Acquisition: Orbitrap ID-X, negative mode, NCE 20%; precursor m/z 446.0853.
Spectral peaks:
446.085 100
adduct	[M-H]-
formula	C20H21N3O5S2
